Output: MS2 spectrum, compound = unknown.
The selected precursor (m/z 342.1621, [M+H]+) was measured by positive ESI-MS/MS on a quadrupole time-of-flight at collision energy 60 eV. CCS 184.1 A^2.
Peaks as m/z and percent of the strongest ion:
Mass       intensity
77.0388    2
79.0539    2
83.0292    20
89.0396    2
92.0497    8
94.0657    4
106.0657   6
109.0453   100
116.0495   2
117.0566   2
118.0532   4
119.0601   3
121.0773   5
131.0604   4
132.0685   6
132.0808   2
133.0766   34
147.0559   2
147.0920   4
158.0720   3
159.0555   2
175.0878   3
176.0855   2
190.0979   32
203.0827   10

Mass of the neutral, [M+H]+ basis: 342.1621 - 1.0073 = 341.1548 Da
Elemental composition C19H20FN3O2 (+2.5 ppm, RDBE 11), picked from 45 formulas within 10 ppm.
Working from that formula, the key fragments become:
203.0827 C11H11N2O2+, loss of C8H10FN
190.0979 C10H12N3O+, loss of C9H9FO
147.0920 C9H11N2+, loss of C10H10FNO2
132.0685 C8H8N2+, loss of C11H13FNO2
131.0604 C8H7N2+, loss of C11H14FNO2
119.0601 C7H7N2+, loss of C12H14FNO2
109.0453 C7H6F+, loss of C12H15N3O2; fluorobenzyl
106.0657 C7H8N+, loss of C12H13FN2O2
92.0497 C6H6N+, loss of C13H15FN2O2
For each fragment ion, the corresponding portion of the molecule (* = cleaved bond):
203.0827 *C(=O)c1ccc2c(c1)NC(=O)CCN2C
109.0453 *Cc1ccccc1F
Conclusion: N-[(2-fluorophenyl)methyl]-N,1-dimethyl-4-oxo-2,3,4,5-tetrahydro-1H-1,5-benzodiazepine-7-carboxamide, C19H20FN3O2, CN(Cc1ccccc1F)C(=O)c1ccc2c(c1)NC(=O)CCN2C.
